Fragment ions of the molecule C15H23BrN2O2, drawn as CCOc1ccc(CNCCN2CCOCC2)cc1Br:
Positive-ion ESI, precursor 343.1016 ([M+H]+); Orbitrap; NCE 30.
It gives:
big peaks (> 30 %) at m/z 184.9596 [C7H6BrO+] 212.9911 [C9H10BrO+].
mid-size peaks (5–30 %) at m/z 114.0912 [C6H12NO+].
